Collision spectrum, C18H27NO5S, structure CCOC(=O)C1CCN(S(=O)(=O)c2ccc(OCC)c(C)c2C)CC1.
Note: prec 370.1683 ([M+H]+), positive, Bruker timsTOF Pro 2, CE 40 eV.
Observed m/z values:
above 30% of base peak: 121.1017 [C9H13+], 105.0703 [C8H9+], 149.0968 [C10H13O+], 93.0702 [C7H9+]
5-30%: 137.0601 [C8H9O2+], 131.0859 [C10H11+], 134.0732 [C9H10O+], 91.0545 [C7H7+]
